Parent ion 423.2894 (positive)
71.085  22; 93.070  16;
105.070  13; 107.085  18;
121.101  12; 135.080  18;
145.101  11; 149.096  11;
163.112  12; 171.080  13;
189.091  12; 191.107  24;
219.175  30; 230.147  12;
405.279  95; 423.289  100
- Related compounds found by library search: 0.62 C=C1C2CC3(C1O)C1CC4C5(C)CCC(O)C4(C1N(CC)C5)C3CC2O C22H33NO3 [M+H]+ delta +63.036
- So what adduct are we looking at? [M+H-2H2O]+
- Exact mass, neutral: 458.3032
- Give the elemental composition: C28H42O5
- Neutral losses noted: H2O (water) to 405.279
- From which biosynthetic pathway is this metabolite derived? Terpenoids > Steroids
- Can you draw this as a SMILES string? CC(C)C(C)C(O)C1CC23CC(=O)C4(O)C(=C2CCC3C1C)C=CC1(O)CC(O)CCC14C
- Identified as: 3,5,9,23-Tetrahydroxy-18,22-cycloergosta-6,8(14)-dien-11-one
- Which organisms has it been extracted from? Aspergillus nidulans, Aspergillus ustus
- Instrument: Orbitrap ID-X
- Collision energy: stepped or merged NCE 20/30/60
